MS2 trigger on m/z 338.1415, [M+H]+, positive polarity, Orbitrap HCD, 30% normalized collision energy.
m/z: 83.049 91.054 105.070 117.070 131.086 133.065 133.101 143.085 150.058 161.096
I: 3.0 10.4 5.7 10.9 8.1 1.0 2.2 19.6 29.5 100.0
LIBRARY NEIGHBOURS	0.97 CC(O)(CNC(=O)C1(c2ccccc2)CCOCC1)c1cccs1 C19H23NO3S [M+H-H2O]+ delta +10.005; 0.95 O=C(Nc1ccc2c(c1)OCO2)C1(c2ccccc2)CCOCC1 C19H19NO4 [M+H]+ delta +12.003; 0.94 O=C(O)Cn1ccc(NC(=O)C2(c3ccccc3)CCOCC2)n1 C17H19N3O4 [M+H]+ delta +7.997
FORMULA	C17H23NO4S
PRECURSOR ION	C17H24NO4S+
FRAGMENTS	161.096 C11H13O+; 150.058 C5H12NO2S+; 143.085 C11H11+; 117.070 C9H9+; 91.054 C7H7+
RDBE	7
GROUPS	amide; sulfone; benzene ring; pyrrolidine
SMILES	CS(=O)(=O)C1CCN(C(=O)C2(c3ccccc3)CCOCC2)C1
